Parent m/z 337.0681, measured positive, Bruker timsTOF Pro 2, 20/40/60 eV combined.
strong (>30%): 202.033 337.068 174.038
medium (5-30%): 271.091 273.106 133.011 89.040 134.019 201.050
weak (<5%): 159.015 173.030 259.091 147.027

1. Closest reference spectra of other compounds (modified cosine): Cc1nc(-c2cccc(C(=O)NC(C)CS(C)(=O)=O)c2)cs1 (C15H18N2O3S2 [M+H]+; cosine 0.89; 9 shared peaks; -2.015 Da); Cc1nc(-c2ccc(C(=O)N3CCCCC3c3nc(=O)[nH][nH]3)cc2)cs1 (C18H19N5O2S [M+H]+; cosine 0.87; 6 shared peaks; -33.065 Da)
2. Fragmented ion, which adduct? [M+H]+
3. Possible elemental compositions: C15H16N2O3S2 (+1.8 ppm), C15H19ClF2S2 (+7.0 ppm), C11H22ClFO4S2 (-7.1 ppm), C7H19Cl2N6O3P (-7.5 ppm), C9H12F4N2O7 (+8.2 ppm); 113 CHNOPSFCl formulas within 10 ppm
4. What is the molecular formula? C15H16N2O3S2
5. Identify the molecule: N-(1,1-dioxo-1lambda6-thietan-3-yl)-N-methyl-4-(2-methyl-1,3-thiazol-4-yl)benzamide
6. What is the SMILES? Cc1nc(-c2ccc(C(=O)N(C)C3CS(=O)(=O)C3)cc2)cs1
